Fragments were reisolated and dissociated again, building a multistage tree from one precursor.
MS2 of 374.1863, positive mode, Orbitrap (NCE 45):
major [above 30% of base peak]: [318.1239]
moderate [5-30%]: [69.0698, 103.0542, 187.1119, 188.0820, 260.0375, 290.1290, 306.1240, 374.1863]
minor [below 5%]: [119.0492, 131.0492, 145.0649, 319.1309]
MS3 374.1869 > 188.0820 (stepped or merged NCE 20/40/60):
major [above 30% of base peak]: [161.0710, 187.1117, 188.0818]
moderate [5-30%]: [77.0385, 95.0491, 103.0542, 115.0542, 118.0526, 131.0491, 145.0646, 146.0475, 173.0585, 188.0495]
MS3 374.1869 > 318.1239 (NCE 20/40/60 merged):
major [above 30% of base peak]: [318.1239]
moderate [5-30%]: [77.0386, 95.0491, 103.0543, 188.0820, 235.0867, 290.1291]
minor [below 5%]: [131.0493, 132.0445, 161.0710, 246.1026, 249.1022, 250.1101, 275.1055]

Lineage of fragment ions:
C23H24N3O2+ -(C4H8)-> C19H16N3O2+
{"adduct": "[M+H]+", "formula": "C23H23N3O2", "smiles": "COc1ccc(-n2nc(-c3ccc4c(c3)CCC(C)(C)O4)cc2CC#N)cc1", "name": "[3-(2,2-dimethyl-3,4-dihydro-2H-chromen-6-yl)-1-(4-methoxyphenyl)-1H-pyrazol-5-yl]acetonitrile"}
